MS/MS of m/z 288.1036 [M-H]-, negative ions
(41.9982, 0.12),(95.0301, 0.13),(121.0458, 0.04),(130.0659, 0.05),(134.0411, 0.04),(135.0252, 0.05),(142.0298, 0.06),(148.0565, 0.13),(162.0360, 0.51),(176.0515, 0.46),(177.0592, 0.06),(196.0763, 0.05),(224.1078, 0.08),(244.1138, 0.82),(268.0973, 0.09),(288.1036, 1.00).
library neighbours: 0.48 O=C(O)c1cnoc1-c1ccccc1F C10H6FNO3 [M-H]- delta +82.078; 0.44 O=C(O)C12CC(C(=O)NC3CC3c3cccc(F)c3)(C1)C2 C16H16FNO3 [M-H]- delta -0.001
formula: C16H16FNO3
fragments: 244.1138 C15H15FNO-, 176.0515 C10H7FNO-, 162.0360 C9H5FNO-, 148.0565 C9H7FN-, 95.0301 C6H4F-
neutral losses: CO2 (carbon dioxide) to 244.1138
diagnostic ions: 41.9982 = cyanate
smiles: O=C(O)c1ccc(F)c2c1CN(C(=O)C1CC=CC1)CC2
instrument: Orbitrap ID-X, MSn scans merged into one pseudo-MS2
collision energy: stepped or merged NCE 20/30/40/60
